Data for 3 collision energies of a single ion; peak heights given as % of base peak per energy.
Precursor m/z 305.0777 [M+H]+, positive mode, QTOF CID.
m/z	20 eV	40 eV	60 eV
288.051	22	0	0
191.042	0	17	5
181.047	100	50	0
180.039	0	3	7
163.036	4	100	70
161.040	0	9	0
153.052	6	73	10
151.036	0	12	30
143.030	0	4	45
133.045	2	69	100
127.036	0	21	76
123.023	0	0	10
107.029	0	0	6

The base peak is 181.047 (C10H7F2O+) when the collision energy is low and 133.045 (C9H6F+) when it is high.
Which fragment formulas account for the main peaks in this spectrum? 288.051 C12H12F2NO3S+, 181.047 C10H7F2O+, 163.036 C10H5F2+, 153.052 C9H7F2+, 151.036 C9H5F2+, 143.030 C10H4F+, 133.045 C9H6F+, 127.036 C7H5F2+
Composition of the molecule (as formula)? C12H14F2N2O3S
Give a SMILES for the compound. NS(=O)(=O)CCNC(=O)C1CC1c1cccc(F)c1F
